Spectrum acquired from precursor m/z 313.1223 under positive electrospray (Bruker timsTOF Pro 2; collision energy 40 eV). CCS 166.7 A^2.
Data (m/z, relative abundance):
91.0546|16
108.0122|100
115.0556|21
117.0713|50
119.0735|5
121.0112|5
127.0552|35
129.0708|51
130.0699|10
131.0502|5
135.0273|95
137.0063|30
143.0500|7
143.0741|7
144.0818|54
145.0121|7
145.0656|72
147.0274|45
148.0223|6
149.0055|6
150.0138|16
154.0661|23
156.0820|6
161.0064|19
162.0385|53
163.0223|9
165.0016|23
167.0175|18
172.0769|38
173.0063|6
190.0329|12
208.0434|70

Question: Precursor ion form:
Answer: [M+H]+
Question: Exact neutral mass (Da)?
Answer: 312.1144
Question: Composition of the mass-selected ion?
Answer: C14H21N2O4S+
Question: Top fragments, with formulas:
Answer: 208.0434 C10H10NO2S+; 172.0769 C11H10NO+; 162.0385 C9H8NS+; 145.0656 C10H9O+; 144.0818 C10H10N+; 129.0708 C10H9+; 117.0713 C9H9+; 108.0122 C2H6NO2S+
Question: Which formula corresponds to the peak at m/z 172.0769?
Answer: C11H10NO+
Question: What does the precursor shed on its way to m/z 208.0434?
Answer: C4H11NO2
Question: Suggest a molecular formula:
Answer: C14H20N2O4S
Question: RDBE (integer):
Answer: 6
Question: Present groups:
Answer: ester; methoxy; sulfonamide; benzene ring; pyrrolidine
Question: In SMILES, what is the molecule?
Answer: COC(=O)C1CN(S(=O)(=O)N(C)C)CC1c1ccccc1
